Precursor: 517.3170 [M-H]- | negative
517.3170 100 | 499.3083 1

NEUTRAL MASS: 518.3244
FORMULA: C30H46O7
PRECURSOR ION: C30H45O7-
RDBE: 8
CLASS: Lipids and lipid-like molecules / Prenol lipids
SMILES: CC(CC(=O)CC(C)C1CC(O)C2(C)C3=C(C(=O)CC12C)C1(C)CCC(O)C(C)(C)C1CC3O)C(=O)O
NAME: Ganoderic Acid C2
MAIN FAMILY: Ganodermataceae
INSTRUMENT: Orbitrap ID-X
COLLISION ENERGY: NCE 20
